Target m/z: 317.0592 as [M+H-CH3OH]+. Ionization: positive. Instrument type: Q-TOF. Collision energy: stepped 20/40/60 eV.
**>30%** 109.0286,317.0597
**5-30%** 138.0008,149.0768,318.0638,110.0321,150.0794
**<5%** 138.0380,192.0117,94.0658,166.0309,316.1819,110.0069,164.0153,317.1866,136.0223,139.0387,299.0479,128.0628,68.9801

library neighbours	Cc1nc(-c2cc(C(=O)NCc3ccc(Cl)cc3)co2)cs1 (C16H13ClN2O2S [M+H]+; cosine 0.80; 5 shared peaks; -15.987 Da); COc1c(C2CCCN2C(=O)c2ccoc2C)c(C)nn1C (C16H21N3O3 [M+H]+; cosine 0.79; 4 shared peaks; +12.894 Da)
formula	C16H16N2O5S
precursor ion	C15H13N2O4S+
fragments	138.0380 C7H8NS+, 138.0008 C6H4NOS+, 109.0286 C6H5O2+
smiles	COC(=O)c1ccsc1N1CCC(NC(=O)c2ccoc2C)C1=O
